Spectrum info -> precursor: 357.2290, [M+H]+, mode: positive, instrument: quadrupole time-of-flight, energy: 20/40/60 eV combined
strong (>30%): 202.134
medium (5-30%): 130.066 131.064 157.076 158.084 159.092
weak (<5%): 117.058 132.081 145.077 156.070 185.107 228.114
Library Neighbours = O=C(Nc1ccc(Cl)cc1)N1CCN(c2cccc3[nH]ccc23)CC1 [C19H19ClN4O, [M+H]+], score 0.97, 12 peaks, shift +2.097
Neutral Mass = 356.2212
Candidate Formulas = C20H28N4O2 (+1.4 ppm), C17H29FN4O3 (-1.8 ppm), C15H34FN2O4P (-6.5 ppm), C25H28N2 (-9.9 ppm); 36 CHNOPSFCl formulas within 10 ppm
Formula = C20H28N4O2
Fragments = 202.134 C12H16N3+; 159.092 C10H11N2+; 158.084 C10H10N2+; 157.076 C10H9N2+; 130.066 C9H8N+
Smiles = O=C(NCCC1CCCOC1)N1CCN(c2cccc3[nH]ccc23)CC1
